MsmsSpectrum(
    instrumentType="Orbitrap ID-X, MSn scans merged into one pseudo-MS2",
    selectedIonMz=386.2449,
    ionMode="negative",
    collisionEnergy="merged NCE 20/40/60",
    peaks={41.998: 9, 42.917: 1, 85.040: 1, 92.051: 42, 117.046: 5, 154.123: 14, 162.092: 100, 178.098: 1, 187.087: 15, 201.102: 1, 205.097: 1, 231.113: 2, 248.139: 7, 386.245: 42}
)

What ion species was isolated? [M-H]-
Molecular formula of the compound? C22H33N3O3
Substructure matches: amide, benzene ring
Which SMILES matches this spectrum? CC(C)C(=O)Nc1ccc(C(=O)NCCNC(=O)CCC2CCCCC2)cc1
